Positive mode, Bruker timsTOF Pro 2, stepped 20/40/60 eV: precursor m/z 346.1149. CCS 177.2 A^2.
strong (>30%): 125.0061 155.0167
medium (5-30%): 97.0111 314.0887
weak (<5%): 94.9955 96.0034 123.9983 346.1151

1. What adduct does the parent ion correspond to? [M+H]+
2. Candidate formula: C15H23NO4S2
3. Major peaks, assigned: 155.0167 C7H7O2S+, 125.0061 C6H5OS+, 97.0111 C5H5S+
4. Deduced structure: C1CS(=O)(=O)CC(C(C)(C)C)N1C(=O)c1cc(COC)cs1
5. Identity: 3-tert-butyl-4-[4-(methoxymethyl)thiophene-2-carbonyl]-1lambda6-thiomorpholine-1,1-dione
